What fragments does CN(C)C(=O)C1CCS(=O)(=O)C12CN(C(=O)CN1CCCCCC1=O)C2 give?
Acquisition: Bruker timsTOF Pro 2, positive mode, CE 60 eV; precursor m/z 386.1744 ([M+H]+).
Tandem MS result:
# Product m/z|Int.
91.0524|0.20
94.0659|0.56
98.0958|1.00
108.0456|0.51
126.0934|0.19
CCS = 180.9
